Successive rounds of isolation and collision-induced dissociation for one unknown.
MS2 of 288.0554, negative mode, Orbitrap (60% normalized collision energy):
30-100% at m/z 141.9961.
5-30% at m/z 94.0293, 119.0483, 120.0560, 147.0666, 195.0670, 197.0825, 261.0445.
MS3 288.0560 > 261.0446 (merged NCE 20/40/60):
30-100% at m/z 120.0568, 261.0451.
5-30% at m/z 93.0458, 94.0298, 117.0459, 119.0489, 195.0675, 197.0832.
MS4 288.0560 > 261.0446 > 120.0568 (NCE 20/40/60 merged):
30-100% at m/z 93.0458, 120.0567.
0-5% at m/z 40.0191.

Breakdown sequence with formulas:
C12H10N5O2S- -(CHN)-> C11H9N4O2S- -(C5H3NO2S)-> C6H6N3-
{"adduct": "[M-H]-", "formula": "C12H11N5O2S", "smiles": "Cc1cnn2cc(NS(=O)(=O)c3cccnc3)cnc12"}
